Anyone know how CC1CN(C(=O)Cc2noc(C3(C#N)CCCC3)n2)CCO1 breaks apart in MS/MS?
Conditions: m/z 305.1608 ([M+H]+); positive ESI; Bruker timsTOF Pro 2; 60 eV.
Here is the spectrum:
<pre>
{65.0377, 26}
{67.0540, 100}
{70.0271, 16}
{77.0380, 17}
{79.0290, 15}
{82.0656, 17}
{84.0807, 95}
{94.0656, 57}
{102.0918, 76}
{112.0760, 21}
{139.0867, 14}
{176.0827, 27}
</pre>
